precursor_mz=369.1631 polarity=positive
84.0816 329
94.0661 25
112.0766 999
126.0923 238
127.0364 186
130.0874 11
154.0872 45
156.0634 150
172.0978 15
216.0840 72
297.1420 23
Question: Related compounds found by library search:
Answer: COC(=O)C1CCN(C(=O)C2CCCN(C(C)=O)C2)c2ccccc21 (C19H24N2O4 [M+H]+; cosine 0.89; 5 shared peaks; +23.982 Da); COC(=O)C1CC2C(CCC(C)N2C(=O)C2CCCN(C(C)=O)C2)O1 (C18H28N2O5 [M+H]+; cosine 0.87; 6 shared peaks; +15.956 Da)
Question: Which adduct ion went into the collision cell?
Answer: [M+H]+
Question: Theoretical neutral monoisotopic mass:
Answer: 368.1548
Question: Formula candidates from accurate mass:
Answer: C18H22F2N2O4 (+2.9 ppm), C16H24F4N2OS (+3.5 ppm), C11H25FN8OS2 (-5.0 ppm), C14H29N2O5PS (+6.4 ppm); 80 CHNOPSFCl formulas within 10 ppm
Question: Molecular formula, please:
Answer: C18H22F2N2O4
Question: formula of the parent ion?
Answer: C18H23F2N2O4+
Question: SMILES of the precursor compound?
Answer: CC(=O)N1CCC(C(=O)N(CCC(=O)O)Cc2cccc(F)c2F)CC1
Question: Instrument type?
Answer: Bruker timsTOF Pro 2
Question: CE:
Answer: 40 eV
Question: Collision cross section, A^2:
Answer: 176.9
